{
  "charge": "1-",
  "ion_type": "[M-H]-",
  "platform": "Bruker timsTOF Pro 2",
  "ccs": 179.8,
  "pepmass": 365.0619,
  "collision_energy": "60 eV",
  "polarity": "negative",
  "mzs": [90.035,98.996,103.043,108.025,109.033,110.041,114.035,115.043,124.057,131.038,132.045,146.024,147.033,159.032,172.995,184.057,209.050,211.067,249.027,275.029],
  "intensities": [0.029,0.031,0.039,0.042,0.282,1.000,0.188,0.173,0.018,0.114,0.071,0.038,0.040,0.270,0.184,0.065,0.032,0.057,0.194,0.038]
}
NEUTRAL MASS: 366.0686
PRECURSOR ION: C16H14FN2O5S-
FRAGMENTS: 172.995 C6H4FNO2S-, 114.035 C8H4N-, 110.041 C6H5FN-
FORMULA: C16H15FN2O5S
RDBE: 10
GROUPS: ester, amide, methoxy, aniline nitrogen, sulfonamide, benzene ring, aryl fluoride
SMILES: Fc1ccc(NS(=O)(=O)c2cccc(C(=O)NCC(=O)OC)c2)cc1
